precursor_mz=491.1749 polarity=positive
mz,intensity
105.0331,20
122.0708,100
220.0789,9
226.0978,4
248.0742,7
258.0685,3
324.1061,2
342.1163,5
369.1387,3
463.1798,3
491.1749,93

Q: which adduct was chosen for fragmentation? [M+H]+. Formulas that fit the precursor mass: C31H26ClF3 (+0.2 ppm), C26H26N4O4S (+0.3 ppm), C16H30ClF2N6O5P (+0.9 ppm), C14H30N6O11S (-3.5 ppm), C11H24F6N10O3S (+3.8 ppm); 189 CHNOPSFCl formulas within 5 ppm. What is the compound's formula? C26H26N4O4S. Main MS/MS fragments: 342.1163 C19H20NO3S+; 248.0742 C13H14NO2S+; 220.0789 C12H14NOS+; 122.0708 C6H8N3+; 105.0331 C7H5O+. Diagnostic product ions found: 105.0331 = benzoyl. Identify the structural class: Benzenoids > Benzene and substituted derivatives > Benzoic acids and derivatives. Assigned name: Bentiamine. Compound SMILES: c1cccc(C(=O)OCCC(SC(=O)c2ccccc2)=C(C)N(C=O)Cc2cnc(C)nc2N)c1. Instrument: Orbitrap ID-X. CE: NCE 20.
